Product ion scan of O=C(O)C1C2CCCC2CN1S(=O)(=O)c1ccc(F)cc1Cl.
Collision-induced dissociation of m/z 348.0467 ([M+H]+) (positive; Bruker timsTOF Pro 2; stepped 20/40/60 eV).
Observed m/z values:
[104.0487 : 3; 116.9887 : 3; 116.9921 : 8; 120.0442 : 4; 128.9906 : 66; 142.9990 : 3; 144.9853 : 29; 156.9976 : 16; 192.9529 : 22; 197.1061 : 3; 248.0736 : 6; 259.9845 : 4; 302.0427 : 100]
